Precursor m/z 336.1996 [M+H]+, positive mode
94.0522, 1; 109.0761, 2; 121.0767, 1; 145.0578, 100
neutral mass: 335.1922
candidate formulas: C17H23F2N5 (+0.5 ppm), C16H30FNO3S (-2.1 ppm), C16H28ClF2N3 (-4.9 ppm), C16H31Cl2N3 (+8.4 ppm), C16H33NO2S2 (-8.8 ppm); 21 CHNOPSFCl formulas within 10 ppm
formula: C17H23F2N5
precursor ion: C17H24F2N5+
groups: tertiary amine; pyridine; pyrrolidine; pyrazole
smiles: Cc1cccc(NCC2CCN(Cc3cnn(CC(F)F)c3)C2)n1
instrument: Bruker timsTOF Pro 2
collision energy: 40 eV
ccs: 194.9
